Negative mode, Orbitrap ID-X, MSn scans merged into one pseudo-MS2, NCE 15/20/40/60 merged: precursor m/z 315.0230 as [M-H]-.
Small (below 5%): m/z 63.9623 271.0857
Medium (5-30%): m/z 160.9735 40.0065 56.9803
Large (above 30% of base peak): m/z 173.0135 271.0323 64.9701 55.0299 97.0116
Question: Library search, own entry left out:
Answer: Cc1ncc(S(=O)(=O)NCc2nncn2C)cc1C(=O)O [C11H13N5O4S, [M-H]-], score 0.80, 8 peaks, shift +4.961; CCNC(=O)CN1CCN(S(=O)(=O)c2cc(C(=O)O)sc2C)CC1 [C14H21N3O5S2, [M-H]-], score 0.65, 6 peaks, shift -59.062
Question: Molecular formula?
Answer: C10H12N4O4S2
Question: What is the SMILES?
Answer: Cc1csc(C(=O)O)c1S(=O)(=O)NCc1nncn1C
